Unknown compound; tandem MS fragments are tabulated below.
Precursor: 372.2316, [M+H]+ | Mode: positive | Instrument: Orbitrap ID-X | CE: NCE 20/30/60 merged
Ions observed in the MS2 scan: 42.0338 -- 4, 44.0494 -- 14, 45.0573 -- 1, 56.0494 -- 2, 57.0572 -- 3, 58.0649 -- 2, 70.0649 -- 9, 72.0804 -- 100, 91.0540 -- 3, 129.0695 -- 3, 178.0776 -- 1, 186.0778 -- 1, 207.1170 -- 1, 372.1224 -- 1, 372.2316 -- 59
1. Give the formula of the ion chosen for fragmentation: C26H30NO+
2. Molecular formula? C26H29NO
3. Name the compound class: Stilbenes
4. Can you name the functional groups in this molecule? tertiary amine, benzene ring
5. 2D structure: CCC(=C(c1ccccc1)c1ccc(OCCN(C)C)cc1)c1ccccc1
6. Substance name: tamoxifen
